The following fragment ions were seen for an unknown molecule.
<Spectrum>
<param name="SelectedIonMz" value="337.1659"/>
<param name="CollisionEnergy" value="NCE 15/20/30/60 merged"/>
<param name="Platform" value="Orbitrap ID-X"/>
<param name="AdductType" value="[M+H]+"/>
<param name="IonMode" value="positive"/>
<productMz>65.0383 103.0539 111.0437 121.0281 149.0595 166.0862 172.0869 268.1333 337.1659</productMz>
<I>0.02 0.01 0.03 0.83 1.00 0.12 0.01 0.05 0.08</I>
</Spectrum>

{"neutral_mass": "336.1586", "precursor_ion": "C19H21N4O2+", "fragments": "268.1333 C17H18NO2+, 166.0862 C9H12NO2+, 149.0595 C9H9O2+, 121.0281 C7H5O2+", "formula": "C19H20N4O2", "rdbe": "12", "groups": "amide; benzene ring", "smiles": "CCOc1ccc(C(=O)NC(Cn2nccn2)c2ccccc2)cc1"}
